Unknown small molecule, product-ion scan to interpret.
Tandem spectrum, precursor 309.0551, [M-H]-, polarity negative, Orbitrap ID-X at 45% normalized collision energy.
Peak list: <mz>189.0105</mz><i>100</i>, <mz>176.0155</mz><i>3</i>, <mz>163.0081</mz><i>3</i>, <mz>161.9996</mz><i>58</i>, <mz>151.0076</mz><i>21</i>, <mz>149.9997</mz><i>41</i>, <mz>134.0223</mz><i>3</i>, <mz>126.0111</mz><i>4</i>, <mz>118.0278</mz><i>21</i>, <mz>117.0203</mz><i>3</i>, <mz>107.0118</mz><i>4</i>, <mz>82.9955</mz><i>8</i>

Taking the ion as [M-H]-, the neutral mass is 309.0551 + 1.0073 = 310.0624 Da.
Considering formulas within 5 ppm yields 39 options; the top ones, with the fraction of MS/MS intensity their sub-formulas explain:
C9H10F4N6S 0.0 ppm, 96%
C11H8F2N6O3 -0.7 ppm, 97%
C14H10N6OS -4.2 ppm, 98%
C8H9F3N6O4 -4.4 ppm, 97%
C14H10N6OS accounts for the largest share of fragment intensity and is selected (-4.2 ppm, RDBE 13).
Given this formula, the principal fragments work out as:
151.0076 C5H3N4S-, loss of C9H6N2O
149.9997 C5H2N4S-, loss of C9H7N2O
118.0278 C5H2N4-, loss of C9H7N2OS
Possible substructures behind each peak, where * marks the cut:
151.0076 *Sc1ncnc2nc[nH]c12
149.9997 *Sc1ncnc2nc[nH]c12
118.0278 *c1ncnc2nc[nH]c12
Solution: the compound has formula C14H10N6OS and SMILES c1ccc(-c2nnc(CSc3ncnc4nc[nH]c34)o2)cc1.
